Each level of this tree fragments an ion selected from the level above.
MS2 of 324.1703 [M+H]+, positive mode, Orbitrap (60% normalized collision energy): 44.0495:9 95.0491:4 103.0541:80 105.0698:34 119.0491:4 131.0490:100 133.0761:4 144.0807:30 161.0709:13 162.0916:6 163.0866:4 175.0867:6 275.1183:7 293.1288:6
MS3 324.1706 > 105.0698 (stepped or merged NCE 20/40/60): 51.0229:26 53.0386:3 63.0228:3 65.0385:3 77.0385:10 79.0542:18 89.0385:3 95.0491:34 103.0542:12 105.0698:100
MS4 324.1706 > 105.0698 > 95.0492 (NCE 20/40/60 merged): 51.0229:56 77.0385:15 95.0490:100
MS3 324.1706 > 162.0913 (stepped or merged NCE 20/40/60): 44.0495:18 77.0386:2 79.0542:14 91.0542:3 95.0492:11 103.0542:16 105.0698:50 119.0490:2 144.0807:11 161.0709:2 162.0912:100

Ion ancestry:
C19H22N3O2+ -(C11H13N3O2)-> C8H9+
C19H22N3O2+ -(C9H10N2O)-> C10H12NO+
1. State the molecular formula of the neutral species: C19H21N3O2
2. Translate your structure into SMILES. CNCCc1ccccc1C(=O)Nc1ccc2c(c1)CCC(=O)N2
